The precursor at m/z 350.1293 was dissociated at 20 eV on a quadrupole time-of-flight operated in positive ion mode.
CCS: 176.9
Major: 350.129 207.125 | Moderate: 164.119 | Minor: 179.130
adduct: [M+H]+
neutral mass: 349.1209
formula: C15H19N5O3S
rdbe: 9
groups: lactam, sulfonamide, pyridine, pyrazole
smiles: CCn1nccc1N1CCCC(NS(=O)(=O)c2ccccn2)C1=O
